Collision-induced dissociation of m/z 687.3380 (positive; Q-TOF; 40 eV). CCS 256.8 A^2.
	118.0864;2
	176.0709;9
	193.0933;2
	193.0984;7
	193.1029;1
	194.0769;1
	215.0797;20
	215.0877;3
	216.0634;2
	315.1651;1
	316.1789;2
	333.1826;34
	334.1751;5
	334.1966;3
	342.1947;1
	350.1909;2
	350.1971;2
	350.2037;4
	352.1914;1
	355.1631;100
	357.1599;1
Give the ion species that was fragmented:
[2M+Na]+
Best-fit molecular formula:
C18H24N2O4
What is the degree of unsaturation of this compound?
8
Enter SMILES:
CC(=O)Nc1cccc(C(=O)NC2(CC(=O)O)CCCCC2)c1C
